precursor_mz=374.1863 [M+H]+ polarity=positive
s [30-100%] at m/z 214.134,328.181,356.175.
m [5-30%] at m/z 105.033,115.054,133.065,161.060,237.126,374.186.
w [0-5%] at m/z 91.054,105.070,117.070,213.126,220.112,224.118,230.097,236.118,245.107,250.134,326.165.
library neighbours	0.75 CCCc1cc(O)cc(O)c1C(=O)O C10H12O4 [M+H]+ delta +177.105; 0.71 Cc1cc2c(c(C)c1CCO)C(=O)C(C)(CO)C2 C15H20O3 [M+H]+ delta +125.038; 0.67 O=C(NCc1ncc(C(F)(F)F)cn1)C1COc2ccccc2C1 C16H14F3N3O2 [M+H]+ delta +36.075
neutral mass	373.1790
formula	C23H23N3O2
fragments	356.175 C23H22N3O+; 328.181 C22H22N3+; 214.134 C13H16N3+; 133.065 C9H9O+; 105.033 C7H5O+
diagnostic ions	105.033 = benzoyl
smiles	O=C(CCC(=O)c1ccccc1)Nc1ccccc1-c1cn2c(n1)CCCC2
instrument	Orbitrap ID-X, MSn scans merged into one pseudo-MS2
collision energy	merged NCE 15/20/40/60
